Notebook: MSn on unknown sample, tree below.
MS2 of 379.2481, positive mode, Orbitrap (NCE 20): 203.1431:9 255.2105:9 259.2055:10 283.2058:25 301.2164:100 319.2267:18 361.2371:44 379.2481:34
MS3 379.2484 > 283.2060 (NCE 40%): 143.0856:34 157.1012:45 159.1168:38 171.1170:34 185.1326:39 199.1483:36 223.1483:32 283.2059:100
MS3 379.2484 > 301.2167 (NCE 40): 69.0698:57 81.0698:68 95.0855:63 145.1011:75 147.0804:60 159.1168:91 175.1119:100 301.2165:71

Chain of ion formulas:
C22H35O5+ -(C2H8O4)-> C20H27O+
C22H35O5+ -(C2H6O3)-> C20H29O2+
{"adduct": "[M+H]+", "formula": "C22H34O5", "class": "Lipids and lipid-like molecules > Prenol lipids > Diterpenoids", "smiles": "CC(=O)OCC1=CC(=O)CC2C1(C)CCC(C)C2(C)CCC(C)CC(=O)O"}
